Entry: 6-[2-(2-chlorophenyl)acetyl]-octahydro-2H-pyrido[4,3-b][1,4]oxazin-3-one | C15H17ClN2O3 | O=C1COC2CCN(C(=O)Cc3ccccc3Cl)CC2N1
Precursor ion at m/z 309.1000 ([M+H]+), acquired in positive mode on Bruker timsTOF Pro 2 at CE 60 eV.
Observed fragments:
70.0656:2[C4H8N+] 82.0660:11[C5H8N+] 89.0391:13[C7H5+] 99.0001:8 100.0769:2[C5H10NO+] 125.0156:100[C7H6Cl+]
Ion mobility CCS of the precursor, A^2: 169.0
